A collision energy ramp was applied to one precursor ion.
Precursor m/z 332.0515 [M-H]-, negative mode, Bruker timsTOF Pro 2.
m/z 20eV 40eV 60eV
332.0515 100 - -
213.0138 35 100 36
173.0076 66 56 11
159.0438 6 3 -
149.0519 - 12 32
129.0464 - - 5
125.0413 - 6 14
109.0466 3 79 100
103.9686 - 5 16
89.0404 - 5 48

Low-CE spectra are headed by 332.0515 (C15H11FN3O3S-); high-CE spectra are headed by 109.0466 (C7H6F-).
Formula: C15H12FN3O3S
Smiles: c1(F)cc(C)cc(S(=O)(=O)Nc2nnc(-c3ccccc3)o2)c1
